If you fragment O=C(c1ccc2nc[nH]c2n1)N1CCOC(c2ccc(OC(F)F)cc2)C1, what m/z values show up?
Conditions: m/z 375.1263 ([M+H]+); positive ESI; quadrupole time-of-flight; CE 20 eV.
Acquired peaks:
118.041 3
146.036 8
164.046 12
189.078 59
212.089 21
218.080 4
304.089 4
355.120 3
357.116 9
375.127 100
